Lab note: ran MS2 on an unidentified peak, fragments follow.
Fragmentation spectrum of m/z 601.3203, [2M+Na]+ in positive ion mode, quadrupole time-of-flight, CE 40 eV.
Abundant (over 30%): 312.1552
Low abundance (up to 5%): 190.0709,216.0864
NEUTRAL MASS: 289.1651
FRAGMENTS: 312.1552 C13H19N7NaO+; 190.0709 C6H9N5NaO+
FORMULA: C13H19N7O
GROUPS: amide, imidazole
SMILES: CCn1ccnc1C(C)NC(=O)c1nc2n(n1)CCCN2
